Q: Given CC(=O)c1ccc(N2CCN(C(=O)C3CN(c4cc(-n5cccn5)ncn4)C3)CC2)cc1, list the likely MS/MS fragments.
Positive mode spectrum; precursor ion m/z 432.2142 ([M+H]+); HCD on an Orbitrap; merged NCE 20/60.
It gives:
[55.018,57] C3H3O+
[70.065,103] C4H8N+
[120.081,27] C8H10N+
[124.075,24] C7H10NO+
[146.060,24] C9H8NO+
[162.091,34] C10H12NO+
[163.123,60] C10H15N2+
[174.077,489] C8H8N5+
[174.092,75] C11H12NO+
[174.114,23] C11H14N2+
[202.110,29]
[205.133,216] C12H17N2O+
[216.102,36] C13H14NO2+
[217.134,57] C13H17N2O+
[390.204,28] C21H24N7O+
[432.214,1000] C23H26N7O2+
